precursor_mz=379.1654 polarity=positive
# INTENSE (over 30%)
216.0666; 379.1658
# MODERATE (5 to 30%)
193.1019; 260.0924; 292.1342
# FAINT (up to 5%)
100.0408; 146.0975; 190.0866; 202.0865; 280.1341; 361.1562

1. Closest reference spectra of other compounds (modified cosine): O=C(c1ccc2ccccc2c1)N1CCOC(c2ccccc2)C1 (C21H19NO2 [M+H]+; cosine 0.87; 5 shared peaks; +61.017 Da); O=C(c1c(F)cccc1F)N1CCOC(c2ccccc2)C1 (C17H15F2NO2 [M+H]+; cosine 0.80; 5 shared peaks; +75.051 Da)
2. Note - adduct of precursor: [M+H]+
3. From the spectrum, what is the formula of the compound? C22H22N2O4
4. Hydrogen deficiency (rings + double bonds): 13
5. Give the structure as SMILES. C1COC(c2ccccc2)CN1C(=O)c1ccc(CN2C(=O)CCC2=O)cc1
6. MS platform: Bruker timsTOF Pro 2
7. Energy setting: 20 eV
8. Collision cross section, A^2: 201.4
